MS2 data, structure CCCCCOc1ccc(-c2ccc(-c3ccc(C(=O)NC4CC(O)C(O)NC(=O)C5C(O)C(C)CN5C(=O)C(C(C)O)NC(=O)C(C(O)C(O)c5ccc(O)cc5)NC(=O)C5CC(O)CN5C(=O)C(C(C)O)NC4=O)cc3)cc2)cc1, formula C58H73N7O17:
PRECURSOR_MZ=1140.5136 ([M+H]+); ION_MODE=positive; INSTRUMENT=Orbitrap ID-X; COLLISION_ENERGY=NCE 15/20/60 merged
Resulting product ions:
343.169 51 C24H23O2+
245.096 68
202.078 34
100.075 53
86.060 100
84.044 33
68.049 42
